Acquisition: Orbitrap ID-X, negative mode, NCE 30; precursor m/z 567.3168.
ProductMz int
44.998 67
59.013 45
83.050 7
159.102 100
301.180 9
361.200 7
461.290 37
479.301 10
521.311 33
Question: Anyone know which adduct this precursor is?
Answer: [M+HCOO]-
Question: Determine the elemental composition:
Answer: C29H46O8
Question: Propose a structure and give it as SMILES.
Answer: CC(C)(O)CCC(O)C(C)(O)C1CCC2(O)C3=CC(=O)C4CC(OC(C)=O)C(O)CC4(C)C3CCC12C
Question: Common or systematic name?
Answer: 3-O-Acetyl-20-hydroxyecdysone
